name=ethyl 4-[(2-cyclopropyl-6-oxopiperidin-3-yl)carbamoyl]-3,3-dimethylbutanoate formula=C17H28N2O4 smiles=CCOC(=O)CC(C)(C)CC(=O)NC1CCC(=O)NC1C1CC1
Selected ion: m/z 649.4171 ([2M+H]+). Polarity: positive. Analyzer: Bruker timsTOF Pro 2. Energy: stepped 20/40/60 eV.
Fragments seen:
+++, > 30 %: m/z 279.171; 325.212
++, 5–30 %: m/z 138.092; 143.071; 155.119; 171.102; 262.144
+, ≤ 5 %: m/z 121.066
CCS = 257.9
